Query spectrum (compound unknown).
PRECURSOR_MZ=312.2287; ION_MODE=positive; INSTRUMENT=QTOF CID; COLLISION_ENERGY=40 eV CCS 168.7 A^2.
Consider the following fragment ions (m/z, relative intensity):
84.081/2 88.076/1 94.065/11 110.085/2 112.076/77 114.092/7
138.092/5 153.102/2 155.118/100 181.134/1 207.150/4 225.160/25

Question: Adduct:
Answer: [M+H]+
Question: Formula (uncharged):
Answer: C16H29N3O3
Question: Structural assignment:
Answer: CCCC(=O)N1CCC(C(=O)NCCN2CCOCC2)CC1
